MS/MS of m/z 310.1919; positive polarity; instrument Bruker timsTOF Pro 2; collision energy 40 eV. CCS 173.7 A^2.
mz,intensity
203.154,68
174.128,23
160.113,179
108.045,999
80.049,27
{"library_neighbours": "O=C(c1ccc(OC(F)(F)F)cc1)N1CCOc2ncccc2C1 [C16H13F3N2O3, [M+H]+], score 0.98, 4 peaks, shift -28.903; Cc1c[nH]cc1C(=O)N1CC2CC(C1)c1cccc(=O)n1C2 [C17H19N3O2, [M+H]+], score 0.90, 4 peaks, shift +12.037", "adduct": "[M+H]+", "neutral_mass": "309.1841", "candidate_formulas": "C19H23N3O (+1.7 ppm), C11H27N5O3S (+3.8 ppm), C14H23F4N3 (+5.9 ppm), C13H28ClN3O3 (+8.7 ppm), C16H27N3OS (-9.2 ppm); 16 CHNOPSFCl formulas within 10 ppm", "formula": "C19H23N3O", "precursor_ion": "C19H24N3O+", "rdbe": "10", "smiles": "c1(C)[nH]ccc1C(=O)N1CC2CN(C)C(c3ccccc3)C2C1"}
